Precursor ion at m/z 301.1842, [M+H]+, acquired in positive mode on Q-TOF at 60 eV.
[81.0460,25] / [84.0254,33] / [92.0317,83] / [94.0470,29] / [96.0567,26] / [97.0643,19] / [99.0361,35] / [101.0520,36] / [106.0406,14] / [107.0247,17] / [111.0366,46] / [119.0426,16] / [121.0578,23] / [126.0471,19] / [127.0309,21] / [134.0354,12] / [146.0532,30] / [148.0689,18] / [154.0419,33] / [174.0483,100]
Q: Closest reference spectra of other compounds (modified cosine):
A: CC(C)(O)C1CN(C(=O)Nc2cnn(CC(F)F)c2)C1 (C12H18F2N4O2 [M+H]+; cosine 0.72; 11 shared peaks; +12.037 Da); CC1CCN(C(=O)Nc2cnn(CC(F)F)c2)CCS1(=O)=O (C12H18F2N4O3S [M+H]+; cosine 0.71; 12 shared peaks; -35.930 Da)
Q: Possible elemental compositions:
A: C11H23F3N4O2 (-1.3 ppm), C14H22F2N4O (+2.5 ppm), C13H27ClF2N2O (-3.6 ppm), C7H19F3N10 (+7.7 ppm), C11H26F2N4OS (-8.7 ppm); 15 CHNOPSFCl formulas within 10 ppm
Q: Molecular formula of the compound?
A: C14H22F2N4O
Q: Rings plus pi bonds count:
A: 5
Q: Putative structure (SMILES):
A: CC1(C)CCC(NC(=O)Nc2cnn(CC(F)F)c2)CC1
Q: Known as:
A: 3-[1-(2,2-difluoroethyl)-1H-pyrazol-4-yl]-1-(4,4-dimethylcyclohexyl)urea
